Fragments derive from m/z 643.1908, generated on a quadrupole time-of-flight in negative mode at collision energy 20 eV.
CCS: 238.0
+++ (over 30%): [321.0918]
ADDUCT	[2M-H]-
FORMULA	C15H18N2O4S
FRAGMENTS	321.0918 C15H17N2O4S-
